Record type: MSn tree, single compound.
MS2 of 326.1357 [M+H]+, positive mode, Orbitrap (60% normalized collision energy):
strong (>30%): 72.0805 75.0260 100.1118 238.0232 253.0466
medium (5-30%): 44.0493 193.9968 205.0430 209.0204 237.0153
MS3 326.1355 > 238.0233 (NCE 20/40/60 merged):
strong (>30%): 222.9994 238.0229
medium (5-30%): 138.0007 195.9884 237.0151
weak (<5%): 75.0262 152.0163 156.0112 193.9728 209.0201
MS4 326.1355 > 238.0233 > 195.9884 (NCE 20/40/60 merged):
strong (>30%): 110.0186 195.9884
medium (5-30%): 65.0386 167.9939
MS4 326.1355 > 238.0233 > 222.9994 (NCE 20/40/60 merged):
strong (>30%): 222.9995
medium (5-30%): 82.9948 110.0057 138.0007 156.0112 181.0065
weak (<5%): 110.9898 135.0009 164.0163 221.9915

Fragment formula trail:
C15H24N3OS2+ -(C5H14N)-> C10H10N2OS2+ -(C2H4N)-> C8H6NOS2+
C15H24N3OS2+ -(C5H14N)-> C10H10N2OS2+ -(CH3)-> C9H7N2OS2+
FORMULA: C15H23N3OS2
SMILES: CCN(CC)CCOc1nc(SC)nc2sc(C)c(C)c12
